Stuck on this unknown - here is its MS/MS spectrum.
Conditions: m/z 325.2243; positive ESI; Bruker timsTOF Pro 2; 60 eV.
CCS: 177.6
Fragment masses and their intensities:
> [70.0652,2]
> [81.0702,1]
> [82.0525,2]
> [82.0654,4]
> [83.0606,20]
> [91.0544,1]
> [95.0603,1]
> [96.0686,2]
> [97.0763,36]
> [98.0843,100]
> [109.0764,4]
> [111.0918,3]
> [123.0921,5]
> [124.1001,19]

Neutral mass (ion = [M+H]+): 325.2243 - 1.0073 = 324.2170 Da.
Taking C16H28N4O3 from the 16 candidates at 10 ppm (+2.7 ppm error, RDBE 5).
Fragment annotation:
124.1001 C7H12N2+, loss of C9H17N2O3
123.0921 C7H11N2+, loss of C9H18N2O3
98.0843 C5H10N2+, loss of C11H19N2O3
97.0763 C5H9N2+, loss of C11H20N2O3
83.0606 C4H7N2+, loss of C12H22N2O3
Explained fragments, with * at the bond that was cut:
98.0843 *C1CN(*)CCN1C
97.0763 *C1CN(*)CCN1C
Spectrum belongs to 4-[2-methoxy-2-(oxan-4-yl)ethyl]-1-methyl-2-(3-methyl-1,2,4-oxadiazol-5-yl)piperazine (C16H28N4O3); structure given as COC(CN1CCN(C)C(c2nc(C)no2)C1)C1CCOCC1.
